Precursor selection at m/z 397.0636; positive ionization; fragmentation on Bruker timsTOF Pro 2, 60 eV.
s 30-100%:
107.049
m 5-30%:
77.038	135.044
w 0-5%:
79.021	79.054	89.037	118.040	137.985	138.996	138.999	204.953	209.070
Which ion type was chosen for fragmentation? [M+H]+
What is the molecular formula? C17H17ClN2O5S
Which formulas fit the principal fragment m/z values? 135.044 C8H7O2+, 107.049 C7H7O+, 77.038 C6H5+
What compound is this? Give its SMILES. CN(C)S(=O)(=O)c1ccc(Cl)c(C(=O)NCc2ccc(C(=O)O)cc2)c1
